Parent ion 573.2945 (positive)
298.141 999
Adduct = [2M+Na]+
Neutral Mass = 275.1521
Formula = C16H21NO3
Instrument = Bruker timsTOF Pro 2
Collision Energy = 20 eV
Ccs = 238.5
